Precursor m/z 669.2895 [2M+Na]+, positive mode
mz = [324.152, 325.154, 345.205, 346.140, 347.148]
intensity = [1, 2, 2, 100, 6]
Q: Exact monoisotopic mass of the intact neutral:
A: 323.1495
Q: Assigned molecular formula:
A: C16H17N7O
Q: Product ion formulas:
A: 346.140 C16H17N7NaO+
Q: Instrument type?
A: Bruker timsTOF Pro 2
Q: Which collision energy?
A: 20 eV
Q: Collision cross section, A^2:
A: 246.1
